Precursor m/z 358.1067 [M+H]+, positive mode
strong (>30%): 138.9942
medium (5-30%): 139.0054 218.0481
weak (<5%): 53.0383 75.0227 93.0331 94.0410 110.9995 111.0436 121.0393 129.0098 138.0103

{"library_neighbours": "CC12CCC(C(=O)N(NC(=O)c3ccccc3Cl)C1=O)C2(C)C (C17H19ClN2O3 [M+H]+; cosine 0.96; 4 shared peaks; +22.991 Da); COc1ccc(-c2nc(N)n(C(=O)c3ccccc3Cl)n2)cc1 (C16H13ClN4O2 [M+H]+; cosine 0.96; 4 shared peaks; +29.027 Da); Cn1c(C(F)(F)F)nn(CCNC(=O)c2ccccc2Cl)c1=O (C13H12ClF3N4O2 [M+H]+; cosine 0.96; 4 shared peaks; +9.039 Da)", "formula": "C17H16ClN5O2", "fragments": "218.0481 C11H9ClN3+; 138.9942 C7H4ClO+", "smiles": "Cc1cc(NC(=O)c2ccccc2Cl)n(-c2nc(=O)c(C)c(C)[nH]2)n1", "instrument": "Orbitrap ID-X", "collision_energy": "NCE 60%"}
